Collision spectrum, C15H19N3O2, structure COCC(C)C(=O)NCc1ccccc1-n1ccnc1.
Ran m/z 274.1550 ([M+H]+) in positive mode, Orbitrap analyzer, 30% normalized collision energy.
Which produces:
|ProductMz|INTENSITY|Ion|
|---:|---:|---:|
|45.0335|2|C2H5O+|
|59.0490|4|C3H7O+|
|73.0646|23|C4H9O+|
|130.0652|5|C9H8N+|
|157.0759|56|C10H9N2+|
|174.1026|100|C10H12N3+|
|224.1183|12|C14H14N3+|
|242.1288|3|C14H16N3O+|
|256.1454|2|C15H18N3O+|
|274.1553|44|C15H20N3O2+|
